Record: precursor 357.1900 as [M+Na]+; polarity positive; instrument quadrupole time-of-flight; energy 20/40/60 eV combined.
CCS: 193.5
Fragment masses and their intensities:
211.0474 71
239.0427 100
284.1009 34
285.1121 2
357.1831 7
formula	C17H26N4O3
name	N,N-dimethyl-2-[(2-{[(2-methylpropyl)carbamoyl]amino}-2-oxoethyl)amino]-2-phenylacetamide
smiles	CC(C)CNC(=O)NC(=O)CNC(C(=O)N(C)C)c1ccccc1
